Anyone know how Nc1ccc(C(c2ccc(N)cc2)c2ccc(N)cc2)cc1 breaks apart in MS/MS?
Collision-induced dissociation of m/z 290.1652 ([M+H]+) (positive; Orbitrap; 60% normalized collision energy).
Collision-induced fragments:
{"peak_list": [[106.0651,0.024,"C7H8N+"],[130.0650,0.025],[152.0621,0.032],[153.0698,0.068],[156.0807,0.021],[180.0810,0.418,"C13H10N+"],[181.0888,0.139,"C13H11N+"],[182.0843,0.052],[195.0918,0.043,"C13H11N2+"],[196.0996,0.066,"C13H12N2+"],[197.1076,1.000,"C13H13N2+"]]}
